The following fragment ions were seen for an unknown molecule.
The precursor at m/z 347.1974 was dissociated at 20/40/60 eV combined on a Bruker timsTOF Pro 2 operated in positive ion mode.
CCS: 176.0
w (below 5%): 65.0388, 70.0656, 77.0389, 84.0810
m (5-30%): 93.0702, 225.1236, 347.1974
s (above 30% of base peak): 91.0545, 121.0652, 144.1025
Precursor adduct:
[M+H]+
Neutral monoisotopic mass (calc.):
346.1893
Annotated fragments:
144.1025 C7H14NO2+, 121.0652 C8H9O+, 91.0545 C7H7+
Which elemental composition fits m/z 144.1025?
C7H14NO2+
Precursor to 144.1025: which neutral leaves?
C12H13NO2
Characteristic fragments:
91.0545 = benzyl/tropylium; 70.0656 = pyrrolinium (proline/pyrrolidine immonium)
Elemental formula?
C19H26N2O4
What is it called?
1-[(2-methoxyphenyl)methoxy]-3-[2-(3-methyl-1,2-oxazol-5-yl)pyrrolidin-1-yl]propan-2-ol
Structure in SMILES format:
COc1ccccc1COCC(O)CN1CCCC1c1cc(C)no1
